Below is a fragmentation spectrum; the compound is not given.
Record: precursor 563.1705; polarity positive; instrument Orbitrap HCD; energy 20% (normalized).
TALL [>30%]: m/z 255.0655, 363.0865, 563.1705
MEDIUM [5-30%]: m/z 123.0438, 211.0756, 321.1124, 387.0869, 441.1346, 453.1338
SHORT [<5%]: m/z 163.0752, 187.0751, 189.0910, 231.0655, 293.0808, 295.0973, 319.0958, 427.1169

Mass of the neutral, [M+H]+ basis: 563.1705 - 1.0073 = 562.1632 Da
At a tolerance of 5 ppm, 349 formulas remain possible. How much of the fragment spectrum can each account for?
C25H28F2N6O3S2 0.0 ppm, 100%
C26H28ClFN4O7 +0.3 ppm, 100%
C27H26N6O6S -0.4 ppm, 100%
C25H28FN4O8P +0.6 ppm, 100%
C34H26O8 +0.8 ppm, 100%
Tie-break: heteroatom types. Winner C34H26O8 (+0.8 ppm, RDBE 22); runner-up C27H26N6O6S needs more element kinds.
Explaining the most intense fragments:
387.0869 C23H15O6+, loss of C11H12O2
363.0865 C21H15O6+, loss of C13H12O2
321.1124 C20H17O4+, loss of C14H10O4
255.0655 C15H11O4+, loss of C19H16O4
123.0438 C7H7O2+, loss of C27H20O6
NP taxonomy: Shikimates and Phenylpropanoids > Isoflavonoids
Reference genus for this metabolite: Morus
Matched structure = Albanol A, C34H26O8, CC1=CC2c3c(O)cc(-c4cc5ccc(O)cc5o4)cc3OC3(c4ccc(O)cc4O)Oc4cc(O)ccc4C(C1)C23
